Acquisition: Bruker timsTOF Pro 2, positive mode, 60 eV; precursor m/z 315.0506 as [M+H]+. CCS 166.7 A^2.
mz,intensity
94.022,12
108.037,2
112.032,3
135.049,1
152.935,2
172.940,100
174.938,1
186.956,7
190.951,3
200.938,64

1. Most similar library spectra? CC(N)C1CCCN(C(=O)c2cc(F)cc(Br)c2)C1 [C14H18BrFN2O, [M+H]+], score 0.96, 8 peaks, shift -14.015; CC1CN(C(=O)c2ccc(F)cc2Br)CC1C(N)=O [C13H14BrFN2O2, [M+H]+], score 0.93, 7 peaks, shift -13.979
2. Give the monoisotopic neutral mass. 314.0430
3. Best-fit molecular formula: C13H16BrFN2O
4. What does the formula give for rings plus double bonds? 6
5. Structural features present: amide; secondary amine; benzene ring; pyrrolidine; aryl fluoride; aryl bromide
6. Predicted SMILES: c1(C(=O)N2CCCC2CNC)cc(F)cc(Br)c1
